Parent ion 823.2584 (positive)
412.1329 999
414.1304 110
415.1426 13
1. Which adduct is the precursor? [2M+H]+
2. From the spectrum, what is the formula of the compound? C21H21N3O4S
3. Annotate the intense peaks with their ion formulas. 412.1329 C21H22N3O4S+
4. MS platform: Bruker timsTOF Pro 2
5. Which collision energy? 40 eV
6. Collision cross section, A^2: 278.5
